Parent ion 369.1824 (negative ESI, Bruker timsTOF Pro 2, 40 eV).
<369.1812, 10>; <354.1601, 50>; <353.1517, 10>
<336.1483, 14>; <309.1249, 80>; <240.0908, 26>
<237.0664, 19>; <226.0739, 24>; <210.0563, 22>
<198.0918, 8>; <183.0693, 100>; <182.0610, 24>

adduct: [M-H]-
neutral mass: 370.1893
candidate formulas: C21H26N2O4 (+1.1 ppm), C15H32Cl2N4O2 (-1.5 ppm), C20H31ClO4 (-3.8 ppm), C16H32FO6P (-6.4 ppm), C16H24F2N6O2 (-8.7 ppm); 62 CHNOPSFCl formulas within 10 ppm
formula: C21H26N2O4
precursor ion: C21H25N2O4-
fragments: 354.1601 C20H22N2O4-; 309.1249 C18H17N2O3-; 240.0908 C14H12N2O2-; 237.0664 C14H9N2O2-; 226.0739 C13H10N2O2-; 210.0563 C13H8NO2-; 183.0693 C12H9NO-; 182.0610 C12H8NO-
rdbe: 10
smiles: COc1ccccc1Nc1ccccc1C(=O)NCC1(CCO)CCOC1
